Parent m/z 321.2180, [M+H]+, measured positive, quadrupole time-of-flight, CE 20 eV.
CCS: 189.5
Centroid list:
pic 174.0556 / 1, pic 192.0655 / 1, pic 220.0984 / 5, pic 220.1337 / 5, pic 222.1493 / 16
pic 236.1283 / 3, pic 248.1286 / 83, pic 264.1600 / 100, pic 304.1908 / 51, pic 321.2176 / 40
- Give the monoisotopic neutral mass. 320.2100
- Formula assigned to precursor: C18H29N2O3+
- Formula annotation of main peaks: 304.1908 C18H26NO3+, 264.1600 C15H22NO3+, 248.1286 C14H18NO3+, 222.1493 C13H20NO2+, 220.0984 C12H14NO3+
- Looking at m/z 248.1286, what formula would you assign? C14H18NO3+
- Can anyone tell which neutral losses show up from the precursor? H3N (ammonia) to 304.1908
- Chemical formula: C18H28N2O3
- RDBE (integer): 6
- What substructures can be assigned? amide, primary amine, benzene ring
- Putative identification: 3-amino-1-(6,7-diethoxy-1,2,3,4-tetrahydroisoquinolin-2-yl)-3-methylbutan-1-one
- Enter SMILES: c1(OCC)cc2c(cc1OCC)CCN(C(=O)CC(C)(C)N)C2
